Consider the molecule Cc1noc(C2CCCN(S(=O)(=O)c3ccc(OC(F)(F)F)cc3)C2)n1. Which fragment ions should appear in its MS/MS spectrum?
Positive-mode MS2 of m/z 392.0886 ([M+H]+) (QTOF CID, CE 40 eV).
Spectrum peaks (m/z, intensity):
82.066 [12];
95.030 [22];
161.022 [60];
166.098 [22];
189.028 [78];
224.984 [100];
308.058 [19];
392.090 [21]
